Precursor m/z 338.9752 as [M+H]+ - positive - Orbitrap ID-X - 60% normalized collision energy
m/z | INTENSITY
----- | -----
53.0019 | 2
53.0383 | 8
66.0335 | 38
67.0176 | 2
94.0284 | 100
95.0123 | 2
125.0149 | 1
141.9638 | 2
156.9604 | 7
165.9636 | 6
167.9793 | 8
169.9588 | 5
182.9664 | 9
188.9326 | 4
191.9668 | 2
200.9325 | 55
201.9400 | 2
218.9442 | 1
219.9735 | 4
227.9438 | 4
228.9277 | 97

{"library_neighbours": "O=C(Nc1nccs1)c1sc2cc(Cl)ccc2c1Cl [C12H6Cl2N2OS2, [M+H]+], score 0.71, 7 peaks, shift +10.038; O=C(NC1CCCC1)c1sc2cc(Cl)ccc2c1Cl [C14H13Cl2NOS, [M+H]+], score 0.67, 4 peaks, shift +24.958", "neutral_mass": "337.9684", "formula": "C14H8Cl2N2O2S", "smiles": "O=C(NN=Cc1ccoc1)c1sc2cccc(Cl)c2c1Cl"}
